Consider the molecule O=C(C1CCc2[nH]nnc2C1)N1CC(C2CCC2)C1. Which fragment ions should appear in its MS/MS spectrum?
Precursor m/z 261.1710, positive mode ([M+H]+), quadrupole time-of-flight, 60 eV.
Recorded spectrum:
77.039 | 100 C6H5+; 79.053 | 17 C6H7+; 80.063 | 23 C6H8+; 82.064 | 16 C5H8N+; 94.040 | 21 C4H4N3+; 94.066 | 39 C6H8N+; 95.086 | 14 C7H11+; 122.072 | 64 C6H8N3+
CCS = 168.7
